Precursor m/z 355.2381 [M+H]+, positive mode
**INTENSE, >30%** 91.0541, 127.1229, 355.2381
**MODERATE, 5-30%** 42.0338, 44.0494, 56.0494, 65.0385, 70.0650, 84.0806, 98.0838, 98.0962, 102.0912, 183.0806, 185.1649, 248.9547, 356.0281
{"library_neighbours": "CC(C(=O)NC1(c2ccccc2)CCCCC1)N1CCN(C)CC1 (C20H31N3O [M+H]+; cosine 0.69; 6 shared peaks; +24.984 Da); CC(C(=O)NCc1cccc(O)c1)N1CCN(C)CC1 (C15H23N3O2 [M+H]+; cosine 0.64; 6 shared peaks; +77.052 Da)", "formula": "C22H30N2O2", "fragments": "127.1229 C7H15N2+; 91.0541 C7H7+; 70.0650 C4H8N+", "smiles": "c1ccc(-c2ccccc2)c(OCCCN2CCN(CCCO)CC2)c1", "instrument": "Orbitrap ID-X, MSn scans merged into one pseudo-MS2", "collision_energy": "NCE 20/40/45/60 merged"}
